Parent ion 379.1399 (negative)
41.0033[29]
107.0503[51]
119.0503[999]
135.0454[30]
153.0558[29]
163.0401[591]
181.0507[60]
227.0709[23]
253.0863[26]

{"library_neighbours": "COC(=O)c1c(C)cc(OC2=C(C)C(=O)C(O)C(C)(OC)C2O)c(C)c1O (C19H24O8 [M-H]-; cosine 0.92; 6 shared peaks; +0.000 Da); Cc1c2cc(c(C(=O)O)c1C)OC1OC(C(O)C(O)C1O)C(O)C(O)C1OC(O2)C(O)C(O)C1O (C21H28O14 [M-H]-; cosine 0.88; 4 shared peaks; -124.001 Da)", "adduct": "[M-H]-", "neutral_mass": "380.1471", "candidate_formulas": "C19H24O8 (+0.2 ppm), C14H29N4O2PS2 (+0.6 ppm), C14H21N8O3P (-0.6 ppm), C14H24F4O7 (+3.6 ppm); 57 CHNOPSFCl formulas within 5 ppm", "formula": "C19H24O8", "fragments": "181.0507 C9H9O4-; 163.0401 C9H7O3-; 119.0503 C8H7O-; 107.0503 C7H7O-", "class": "Benzenoids > Benzene and substituted derivatives > Benzoic acids and derivatives", "smiles": "C1(O)=C(C)C(=O)C(Oc2c(C)c(O)cc(C)c2C(=O)OC)C(C)(OC)C1O", "name": "methyl 2-(4,5-dihydroxy-6-methoxy-3,6-dimethyl-2-oxocyclohex-3-en-1-yl)oxy-4-hydroxy-3,6-dimethylbenzoate", "reported_from": "Penicillium roseopurpureum", "instrument": "Orbitrap ID-X", "collision_energy": "60% (normalized)"}
